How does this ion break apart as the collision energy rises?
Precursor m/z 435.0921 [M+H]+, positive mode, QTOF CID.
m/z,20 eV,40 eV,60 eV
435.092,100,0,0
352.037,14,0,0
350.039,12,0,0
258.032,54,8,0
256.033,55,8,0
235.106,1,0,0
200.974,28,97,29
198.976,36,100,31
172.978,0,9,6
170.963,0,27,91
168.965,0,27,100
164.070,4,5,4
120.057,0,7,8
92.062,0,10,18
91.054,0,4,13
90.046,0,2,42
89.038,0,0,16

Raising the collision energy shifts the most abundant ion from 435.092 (C20H24BrN2O4+) to 168.965 (C7H6Br+).
fragments	256.033 C11H15BrNO+; 198.976 C8H8BrO+; 168.965 C7H6Br+; 92.062 C7H8+; 91.054 C7H7+; 90.046 C7H6+; 89.038 C7H5+
formula	C20H23BrN2O4
smiles	CC(C(=O)Nc1ccc2c(c1)OCCO2)N(C)Cc1cc(Br)ccc1OC
